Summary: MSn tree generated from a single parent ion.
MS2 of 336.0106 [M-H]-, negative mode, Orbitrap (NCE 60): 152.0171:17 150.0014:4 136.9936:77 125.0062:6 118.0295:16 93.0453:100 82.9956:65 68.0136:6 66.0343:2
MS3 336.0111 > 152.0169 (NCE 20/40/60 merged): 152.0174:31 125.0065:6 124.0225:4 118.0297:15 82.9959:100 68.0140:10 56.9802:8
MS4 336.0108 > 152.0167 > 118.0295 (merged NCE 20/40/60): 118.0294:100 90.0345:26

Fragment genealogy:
C13H10N3O4S2- -(C6H4N2O3S)-> C7H6NOS- -(H2S)-> C7H4NO-
1. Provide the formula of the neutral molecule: C13H11N3O4S2
2. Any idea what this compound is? tenoxicam
3. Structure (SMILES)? CN1C(C(=O)Nc2ccccn2)=C(O)c2sccc2S1(=O)=O
